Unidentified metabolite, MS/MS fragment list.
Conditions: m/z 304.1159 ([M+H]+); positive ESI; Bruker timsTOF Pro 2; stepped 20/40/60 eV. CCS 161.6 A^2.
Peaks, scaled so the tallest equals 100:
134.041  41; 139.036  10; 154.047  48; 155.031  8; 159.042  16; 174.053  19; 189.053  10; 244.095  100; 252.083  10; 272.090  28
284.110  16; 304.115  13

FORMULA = C14H16F3NO3
SMILES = COC(C(=O)NC1CC(O)C1)c1ccccc1C(F)(F)F
